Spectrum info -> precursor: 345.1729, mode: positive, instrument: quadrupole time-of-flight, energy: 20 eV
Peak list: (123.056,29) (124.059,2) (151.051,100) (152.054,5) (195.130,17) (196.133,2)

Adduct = [M+H]+
Formula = C18H21FN4O2
Smiles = CCCN1CCN(C(=O)Cn2nc(C)ccc2=O)c2cc(F)ccc21
